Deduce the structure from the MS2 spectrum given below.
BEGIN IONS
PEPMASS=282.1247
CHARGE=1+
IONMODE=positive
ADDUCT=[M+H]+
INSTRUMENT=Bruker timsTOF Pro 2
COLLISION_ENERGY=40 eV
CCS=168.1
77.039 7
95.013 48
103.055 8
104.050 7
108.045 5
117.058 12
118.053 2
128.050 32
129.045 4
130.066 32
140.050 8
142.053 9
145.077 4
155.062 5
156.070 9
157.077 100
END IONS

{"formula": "C16H15N3O2", "smiles": "Cc1cccc2[nH]c(CNC(=O)c3cccc(O)c3)nc12"}
